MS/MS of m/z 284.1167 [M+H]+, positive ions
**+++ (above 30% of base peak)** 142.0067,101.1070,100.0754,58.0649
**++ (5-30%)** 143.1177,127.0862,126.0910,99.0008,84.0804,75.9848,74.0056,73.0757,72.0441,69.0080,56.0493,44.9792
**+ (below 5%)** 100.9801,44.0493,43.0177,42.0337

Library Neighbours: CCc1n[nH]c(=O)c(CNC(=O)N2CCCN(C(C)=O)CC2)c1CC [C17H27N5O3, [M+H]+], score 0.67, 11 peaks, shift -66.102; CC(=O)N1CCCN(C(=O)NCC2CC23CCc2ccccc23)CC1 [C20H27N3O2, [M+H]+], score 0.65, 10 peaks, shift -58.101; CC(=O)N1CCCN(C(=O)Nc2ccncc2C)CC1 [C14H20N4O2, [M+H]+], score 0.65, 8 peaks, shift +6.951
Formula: C11H17N5O2S
Rdbe: 6
Smiles: CC(=O)N1CCCN(C(=O)Nc2nnc(C)s2)CC1
Instrument: Orbitrap ID-X
Collision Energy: 60% (normalized)
